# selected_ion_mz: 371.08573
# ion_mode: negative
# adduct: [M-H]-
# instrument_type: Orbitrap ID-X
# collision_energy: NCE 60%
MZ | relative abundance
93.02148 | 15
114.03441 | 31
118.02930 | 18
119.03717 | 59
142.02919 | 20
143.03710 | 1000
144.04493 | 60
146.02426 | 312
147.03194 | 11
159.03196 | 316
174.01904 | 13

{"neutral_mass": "372.0944", "formula": "C19H17FN2O3S", "precursor_ion": "C19H16FN2O3S-", "fragments": "144.04493 C9H6NO-; 143.03710 C9H5NO-; 114.03441 C8H4N-", "rdbe": "12", "smiles": "Cc1cc(F)cc2c1CN(S(=O)(=O)c1ccc3[nH]c(=O)ccc3c1)CC2"}
